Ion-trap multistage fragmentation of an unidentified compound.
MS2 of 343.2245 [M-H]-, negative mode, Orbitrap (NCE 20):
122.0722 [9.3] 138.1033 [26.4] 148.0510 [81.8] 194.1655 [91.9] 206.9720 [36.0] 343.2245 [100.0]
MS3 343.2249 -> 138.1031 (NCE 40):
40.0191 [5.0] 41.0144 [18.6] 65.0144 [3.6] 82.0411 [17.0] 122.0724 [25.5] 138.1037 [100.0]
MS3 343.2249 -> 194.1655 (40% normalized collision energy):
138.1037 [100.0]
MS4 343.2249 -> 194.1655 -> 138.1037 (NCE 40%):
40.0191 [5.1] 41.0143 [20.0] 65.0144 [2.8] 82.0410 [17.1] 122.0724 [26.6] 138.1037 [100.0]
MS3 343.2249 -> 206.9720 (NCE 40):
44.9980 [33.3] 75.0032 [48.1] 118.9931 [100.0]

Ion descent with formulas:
C18H27N6O- -(C11H15N3O)-> C7H12N3-
C18H27N6O- -(C7H7N3O)-> C11H20N3- -(C4H8)-> C7H12N3-
Formula	C18H28N6O
Smiles	Cc1nccc(CNC(=O)Nc2cc(C(C)(C)C)nn2C(C)(C)C)n1
